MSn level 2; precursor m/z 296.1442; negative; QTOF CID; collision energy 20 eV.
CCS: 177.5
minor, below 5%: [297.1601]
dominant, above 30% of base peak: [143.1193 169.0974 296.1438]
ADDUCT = [M-H]-
CANDIDATE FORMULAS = C14H23N3O2S (+1.3 ppm), C10H23N3O7 (-7.1 ppm), C14H20FN3O3 (+8.8 ppm), C11H25Cl2N5 (+9.3 ppm); 21 CHNOPSFCl formulas within 10 ppm
FORMULA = C14H23N3O2S
PRECURSOR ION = C14H22N3O2S-
FRAGMENTS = 169.0974 C8H13N2O2-, 143.1193 C7H15N2O-
RDBE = 5
GROUPS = amide, thiazole
SMILES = CCc1nc(CC(=O)NC(C)C(=O)NC(C)(C)C)cs1
NAME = N-tert-butyl-2-[2-(2-ethyl-1,3-thiazol-4-yl)acetamido]propanamide
